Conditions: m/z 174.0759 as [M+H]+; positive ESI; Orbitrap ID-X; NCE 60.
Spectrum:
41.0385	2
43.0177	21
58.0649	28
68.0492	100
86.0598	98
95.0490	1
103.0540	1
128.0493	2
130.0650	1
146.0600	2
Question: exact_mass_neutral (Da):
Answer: 173.0688
Question: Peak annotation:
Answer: 86.0598 C4H8NO+; 68.0492 C4H6N+; 58.0649 C3H8N+; 43.0177 C2H3O+
Question: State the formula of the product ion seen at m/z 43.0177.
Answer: C2H3O+
Question: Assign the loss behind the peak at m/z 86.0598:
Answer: C3H4O3
Question: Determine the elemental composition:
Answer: C7H11NO4
Question: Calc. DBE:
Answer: 3
Question: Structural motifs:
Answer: carboxylic acid; amide; alcohol; pyrrolidine
Question: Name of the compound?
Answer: (2R,4S)-1-acetyl-4-hydroxypyrrolidine-2-carboxylic acid
Question: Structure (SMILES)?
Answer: CC(=O)N1CC(O)CC1C(=O)O
